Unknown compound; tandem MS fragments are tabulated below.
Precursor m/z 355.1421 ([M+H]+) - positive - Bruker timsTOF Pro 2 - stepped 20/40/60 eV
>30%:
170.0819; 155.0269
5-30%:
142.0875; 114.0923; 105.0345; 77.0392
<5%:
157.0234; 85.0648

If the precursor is [M+H]+, then M = 355.1421 - 1.0073 = 354.1348 Da.
formula_candidates=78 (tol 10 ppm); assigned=C17H23ClN2O4; error=+0.5 ppm; rdbe=7
My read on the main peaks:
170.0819 C8H12NO3+, loss of C9H12ClNO
155.0269 C8H8ClO+, loss of C9H16N2O3
142.0875 C7H12NO2+, loss of C10H12ClNO2
114.0923 C6H12NO+, loss of C11H12ClNO3
105.0345 C7H5O+, loss of C10H19ClN2O3
Give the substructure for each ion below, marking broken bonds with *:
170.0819 *C(=O)CN1CCCCC(O)C1=O
155.0269 *Cc1ccc(OC)c(Cl)c1
142.0875 *CN1CCCCC(O)C1=O
105.0345 *c1ccc(OC)c(*)c1
Formula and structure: C17H23ClN2O4; COc1ccc(CN(C)C(=O)CN2CCCCC(O)C2=O)cc1Cl
A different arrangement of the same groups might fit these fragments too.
